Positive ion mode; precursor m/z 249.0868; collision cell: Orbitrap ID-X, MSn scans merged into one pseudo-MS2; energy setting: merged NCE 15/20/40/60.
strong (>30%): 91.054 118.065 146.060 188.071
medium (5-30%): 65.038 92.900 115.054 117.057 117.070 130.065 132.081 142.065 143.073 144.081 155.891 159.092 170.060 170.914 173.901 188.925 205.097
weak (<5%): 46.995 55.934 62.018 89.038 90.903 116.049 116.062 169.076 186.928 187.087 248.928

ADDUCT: [M+H]+
NEUTRAL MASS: 248.0797
FORMULA: C12H12N2O4
PRECURSOR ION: C12H13N2O4+
FRAGMENTS: 188.071 C11H10NO2+, 146.060 C9H8NO+, 118.065 C8H8N+, 115.054 C9H7+, 91.054 C7H7+
CLASS: Organoheterocyclic compounds > Azolidines > Imidazolidines
SMILES: O=C(O)CCC1(c2ccccc2)NC(=O)NC1=O
